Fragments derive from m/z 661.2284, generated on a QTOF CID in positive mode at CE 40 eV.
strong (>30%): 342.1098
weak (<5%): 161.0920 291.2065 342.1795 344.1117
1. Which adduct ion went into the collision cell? [2M+Na]+
2. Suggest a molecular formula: C15H18ClN5O
3. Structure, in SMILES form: O=C(NCc1ccccc1Cl)c1cn(C2CCNCC2)nn1
